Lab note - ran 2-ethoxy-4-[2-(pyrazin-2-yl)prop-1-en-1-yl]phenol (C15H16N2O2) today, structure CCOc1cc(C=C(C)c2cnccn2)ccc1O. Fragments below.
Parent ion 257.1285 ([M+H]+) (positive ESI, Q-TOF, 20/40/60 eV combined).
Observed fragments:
257.130 100
229.097 35
228.089 44
227.082 64
212.094 27
211.087 42
199.087 36
183.093 37
171.092 18
119.061 20
CCS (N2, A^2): 169.8
